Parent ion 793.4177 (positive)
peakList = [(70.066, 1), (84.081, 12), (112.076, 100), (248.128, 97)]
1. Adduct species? [2M+H]+
2. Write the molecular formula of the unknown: C23H28N2O4
3. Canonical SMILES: COc1cc(CNC2c3ccccc3CC2O)ccc1OCC(=O)N1CCCC1
4. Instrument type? Bruker timsTOF Pro 2
5. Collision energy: 60 eV
6. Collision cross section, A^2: 278.9
